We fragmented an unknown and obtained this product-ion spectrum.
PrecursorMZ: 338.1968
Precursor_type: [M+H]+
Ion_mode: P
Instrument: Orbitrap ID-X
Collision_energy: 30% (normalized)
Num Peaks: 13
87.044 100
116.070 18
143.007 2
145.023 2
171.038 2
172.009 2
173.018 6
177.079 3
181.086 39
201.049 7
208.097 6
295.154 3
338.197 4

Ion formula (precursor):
C18H28NO5+
State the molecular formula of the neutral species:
C18H27NO5
Compute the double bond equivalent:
6
Tentative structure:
O1CCOC12CCNC(c1cc(OC)c(OC)c(OC)c1)C2(C)C
